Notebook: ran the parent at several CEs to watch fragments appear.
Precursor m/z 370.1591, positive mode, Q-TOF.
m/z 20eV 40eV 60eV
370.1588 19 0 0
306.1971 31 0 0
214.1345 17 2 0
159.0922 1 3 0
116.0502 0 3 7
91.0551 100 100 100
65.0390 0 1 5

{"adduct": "[M+H]+", "formula": "C20H23N3O2S", "smiles": "CC1CN(Cc2ccc(C#N)cc2)CCN1S(=O)(=O)Cc1ccccc1", "name": "4-[(3-methyl-4-phenylmethanesulfonylpiperazin-1-yl)methyl]benzonitrile"}
